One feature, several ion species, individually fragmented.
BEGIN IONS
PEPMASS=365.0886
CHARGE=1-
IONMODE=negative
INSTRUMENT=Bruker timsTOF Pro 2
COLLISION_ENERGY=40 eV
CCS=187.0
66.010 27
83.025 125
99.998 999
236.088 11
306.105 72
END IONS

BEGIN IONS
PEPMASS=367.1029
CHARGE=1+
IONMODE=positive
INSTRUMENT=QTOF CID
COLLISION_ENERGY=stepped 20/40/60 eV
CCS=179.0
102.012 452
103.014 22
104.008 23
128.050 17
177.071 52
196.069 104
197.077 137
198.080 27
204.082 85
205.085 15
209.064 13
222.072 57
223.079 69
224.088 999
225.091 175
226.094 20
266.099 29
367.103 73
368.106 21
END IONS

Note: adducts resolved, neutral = 366.0959 from 365.0886 as [M-H]-; 366.0956 from 367.1029 as [M+H]+.
Assigned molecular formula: C19H15FN4OS. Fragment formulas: from the [M-H]- precursor, 99.998 C2H2N3S-. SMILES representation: O=C(CCc1c(-c2ccccc2)[nH]c2ccc(F)cc12)Nc1nncs1. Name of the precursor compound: 3-(5-fluoro-2-phenyl-1H-indol-3-yl)-N-(1,3,4-thiadiazol-2-yl)propanamide.
